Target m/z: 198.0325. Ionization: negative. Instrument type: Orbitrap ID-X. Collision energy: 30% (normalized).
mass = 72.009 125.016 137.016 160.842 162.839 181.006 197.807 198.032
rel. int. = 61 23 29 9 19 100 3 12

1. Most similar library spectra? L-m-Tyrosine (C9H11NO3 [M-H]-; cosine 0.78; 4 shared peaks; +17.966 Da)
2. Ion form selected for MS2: [M-H]-
3. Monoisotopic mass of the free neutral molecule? 199.0400
4. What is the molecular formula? C9H10ClNO2
5. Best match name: Fenclonine
6. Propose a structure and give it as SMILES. NC(Cc1ccc(Cl)cc1)C(=O)O
